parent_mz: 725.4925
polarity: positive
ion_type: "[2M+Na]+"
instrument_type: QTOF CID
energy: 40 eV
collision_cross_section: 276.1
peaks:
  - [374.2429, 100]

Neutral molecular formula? C19H33N3O3.
